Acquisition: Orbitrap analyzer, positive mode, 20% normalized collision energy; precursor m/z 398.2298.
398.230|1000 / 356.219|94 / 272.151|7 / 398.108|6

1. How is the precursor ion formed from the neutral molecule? [M+H]+
2. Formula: C20H27N7O2
3. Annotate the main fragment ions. 356.219 C18H26N7O+
4. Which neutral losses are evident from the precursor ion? C2H2O (ketene) to 356.219
5. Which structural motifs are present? amide, tertiary amine, piperidine, piperazine, alkyne
6. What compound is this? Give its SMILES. C1CC(OCC#CCN2CCN(C(C)=O)CC2)CCN1c1ccc2nncn2n1
